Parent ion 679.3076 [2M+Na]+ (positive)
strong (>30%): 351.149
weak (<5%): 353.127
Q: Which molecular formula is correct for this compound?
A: C19H21FN2O2
Q: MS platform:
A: Bruker timsTOF Pro 2
Q: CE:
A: 20 eV
Q: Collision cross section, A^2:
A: 267.7
